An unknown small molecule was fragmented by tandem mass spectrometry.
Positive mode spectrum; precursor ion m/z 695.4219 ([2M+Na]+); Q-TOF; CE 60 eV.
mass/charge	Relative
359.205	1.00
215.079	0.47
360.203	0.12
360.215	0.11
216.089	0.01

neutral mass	336.2161
precursor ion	C34H56N8NaO6+
fragments	359.205 C17H28N4NaO3+; 215.079 C10H12N2NaO2+
formula	C17H28N4O3
rdbe	6
groups	amide, methoxy, tertiary amine, piperazine, pyrimidine
name	2-tert-butyl-5-[4-(2-methoxyethyl)piperazine-1-carbonyl]-6-methyl-3,4-dihydropyrimidin-4-one
smiles	COCCN1CCN(C(=O)c2c(C)nc(C(C)(C)C)[nH]c2=O)CC1
